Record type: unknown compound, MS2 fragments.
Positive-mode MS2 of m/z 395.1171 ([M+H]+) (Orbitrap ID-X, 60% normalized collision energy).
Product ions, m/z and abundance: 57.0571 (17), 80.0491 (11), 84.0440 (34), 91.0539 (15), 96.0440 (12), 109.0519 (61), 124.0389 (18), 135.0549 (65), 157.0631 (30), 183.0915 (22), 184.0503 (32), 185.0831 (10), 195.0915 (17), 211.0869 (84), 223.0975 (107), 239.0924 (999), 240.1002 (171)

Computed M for [M+H]+: 395.1171 - 1.0073 = 394.1098
Formula: C20H18N4O3S, -0.3 ppm, RDBE 14 (one of 87 candidates at 5 ppm).
Product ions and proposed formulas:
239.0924 C13H11N4O+, loss of C7H8O2S
223.0975 C13H11N4+, loss of C7H8O3S
Each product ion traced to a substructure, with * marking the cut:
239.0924 *c1c(Nc2ccccc2)[nH]n2c(=O)cc(C)nc12
With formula C20H18N4O3S, the structure that explains the spectrum is Cc1ccc(S(=O)(=O)c2c(Nc3ccccc3)[nH]n3c(=O)cc(C)nc23)cc1.
Other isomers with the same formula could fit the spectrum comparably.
